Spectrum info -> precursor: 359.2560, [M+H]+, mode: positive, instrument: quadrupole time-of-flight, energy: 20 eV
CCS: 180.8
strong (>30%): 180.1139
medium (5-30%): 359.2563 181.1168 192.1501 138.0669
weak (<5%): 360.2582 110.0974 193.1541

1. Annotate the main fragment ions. 192.1501 C11H18N3+; 180.1139 C9H14N3O+; 138.0669 C6H8N3O+; 110.0974 C7H12N+
2. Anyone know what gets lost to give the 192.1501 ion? C8H13N3O
3. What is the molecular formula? C19H30N6O
4. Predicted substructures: tertiary amine; piperidine; imidazole
5. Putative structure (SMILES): C1CC(CN(C)c2nccnc2OC(C)C)C(c2cncn2C)N(C)C1
